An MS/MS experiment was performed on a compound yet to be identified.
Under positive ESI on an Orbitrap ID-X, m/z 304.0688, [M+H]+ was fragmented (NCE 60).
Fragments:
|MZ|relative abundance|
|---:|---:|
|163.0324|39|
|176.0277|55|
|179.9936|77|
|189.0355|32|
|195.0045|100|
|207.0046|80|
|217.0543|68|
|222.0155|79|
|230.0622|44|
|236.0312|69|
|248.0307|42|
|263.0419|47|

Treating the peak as [M+H]+ leaves a neutral of 304.0688 - 1.0073 = 303.0615 Da.
Only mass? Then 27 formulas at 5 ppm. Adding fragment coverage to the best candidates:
C7H12F3N5O3S +0.8 ppm, 100%
C13H13N5S2 +0.9 ppm, 100%
C12H15ClFN3OS +2.3 ppm, 90%
C10H14FN5OS2 -2.8 ppm, 73%
C10H20ClFNO2PS -3.2 ppm, 71%
Tie-break: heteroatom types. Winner C13H13N5S2 (+0.9 ppm, RDBE 10); runner-up C7H12F3N5O3S needs more element kinds.
Product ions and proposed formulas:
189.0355 C9H7N3S+, loss of C4H7N2S
176.0277 C8H6N3S+, loss of C5H8N2S
163.0324 C8H7N2S+, loss of C5H7N3S
In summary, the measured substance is CNc1nc(-c2cccc(-c3csc(NC)n3)n2)cs1, of composition C13H13N5S2.
